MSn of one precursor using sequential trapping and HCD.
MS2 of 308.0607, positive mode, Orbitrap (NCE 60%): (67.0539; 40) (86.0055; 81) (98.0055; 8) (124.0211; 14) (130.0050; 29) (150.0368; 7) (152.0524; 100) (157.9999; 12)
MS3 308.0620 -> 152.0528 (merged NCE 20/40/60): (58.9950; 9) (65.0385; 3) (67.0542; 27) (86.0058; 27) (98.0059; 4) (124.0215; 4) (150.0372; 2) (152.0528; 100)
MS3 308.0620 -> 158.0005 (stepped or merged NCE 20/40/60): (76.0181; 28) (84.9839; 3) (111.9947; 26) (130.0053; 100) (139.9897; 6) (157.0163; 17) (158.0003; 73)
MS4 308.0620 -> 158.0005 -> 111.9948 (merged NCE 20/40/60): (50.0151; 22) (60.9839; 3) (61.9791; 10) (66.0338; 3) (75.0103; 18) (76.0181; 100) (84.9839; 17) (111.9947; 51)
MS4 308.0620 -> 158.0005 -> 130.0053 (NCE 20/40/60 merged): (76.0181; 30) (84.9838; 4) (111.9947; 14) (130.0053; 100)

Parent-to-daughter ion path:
C14H15ClN3OS+ -(C6H5ClN2O)-> C8H10NS+
Q: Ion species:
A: [M+H]+
Q: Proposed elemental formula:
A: C14H14ClN3OS
Q: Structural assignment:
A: O=C(NC1(c2nccs2)CCCC1)c1ncccc1Cl
